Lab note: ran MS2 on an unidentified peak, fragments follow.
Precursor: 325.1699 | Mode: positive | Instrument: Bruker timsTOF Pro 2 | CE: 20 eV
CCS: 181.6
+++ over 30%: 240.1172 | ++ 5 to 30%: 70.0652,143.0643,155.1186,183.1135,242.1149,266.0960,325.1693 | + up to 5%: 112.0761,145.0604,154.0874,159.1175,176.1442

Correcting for [M+H]+, the parent compound comes out at 325.1699 - 1.0073 = 324.1626 Da.
There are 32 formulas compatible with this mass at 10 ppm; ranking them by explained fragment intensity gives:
C16H25N2O3P +7.2 ppm, 97%
C15H24N4O2S +1.9 ppm, 96%
C17H25ClN2O2 +6.7 ppm, 96%
C10H22F2N8S -9.2 ppm, 96%
Equal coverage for C15H24N4O2S and C16H25N2O3P in the MS/MS; the formula we report is C15H24N4O2S (+1.9 ppm, RDBE 6).
Fragment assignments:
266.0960 C12H16N3O2S+, loss of C3H9N
240.1172 C11H18N3OS+, loss of C4H7NO
183.1135 C9H15N2O2+, loss of C6H10N2S
155.1186 C8H15N2O+, loss of C7H10N2OS
154.0874 C8H12NO2+, loss of C7H13N3S
143.0643 C6H11N2S+, loss of C9H14N2O2
70.0652 C4H8N+, loss of C11H17N3O2S; pyrrolinium (proline/pyrrolidine immonium)
Here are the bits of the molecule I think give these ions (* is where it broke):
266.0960 *C(=O)N1CCCC1C(=O)Nc1ncc(C(C)C)s1
240.1172 *N1CCCC1C(=O)Nc1ncc(C(C)C)s1
183.1135 *C(=O)C1CCCN1C(=O)NC(C)C
155.1186 *C1CCCN1C(=O)NC(C)C
Result: (2S)-N1-(propan-2-yl)-N2-[5-(propan-2-yl)-1,3-thiazol-2-yl]pyrrolidine-1,2-dicarboxamide | C15H24N4O2S | C1(C(=O)Nc2ncc(C(C)C)s2)CCCN1C(=O)NC(C)C
Isomeric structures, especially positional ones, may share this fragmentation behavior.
